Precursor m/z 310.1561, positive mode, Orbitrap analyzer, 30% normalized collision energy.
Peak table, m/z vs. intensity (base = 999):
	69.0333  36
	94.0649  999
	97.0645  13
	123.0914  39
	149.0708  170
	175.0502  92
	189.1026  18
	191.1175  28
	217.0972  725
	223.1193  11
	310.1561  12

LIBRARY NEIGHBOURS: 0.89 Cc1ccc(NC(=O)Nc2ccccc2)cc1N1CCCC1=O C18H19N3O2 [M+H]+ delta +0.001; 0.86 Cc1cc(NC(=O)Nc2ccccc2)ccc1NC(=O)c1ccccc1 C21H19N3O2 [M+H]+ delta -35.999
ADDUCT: [M+H]+
FORMULA: C18H19N3O2
SMILES: Cc1c(NC(=O)Nc2ccccc2)cccc1NC(=O)C1CC1
